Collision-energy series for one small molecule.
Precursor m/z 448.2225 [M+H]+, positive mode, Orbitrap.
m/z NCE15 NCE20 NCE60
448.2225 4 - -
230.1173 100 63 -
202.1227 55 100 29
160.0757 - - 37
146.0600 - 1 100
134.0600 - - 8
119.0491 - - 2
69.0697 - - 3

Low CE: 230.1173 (C14H16NO2+) most intense. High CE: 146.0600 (C9H8NO+) most intense.
Which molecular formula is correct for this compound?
C26H29N3O4
Annotation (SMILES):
COC(=O)C(Cc1c[nH]c2ccccc12)NC(=O)C(CC(C)C)N1Cc2ccccc2C1=O
So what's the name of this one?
EiM08-03966
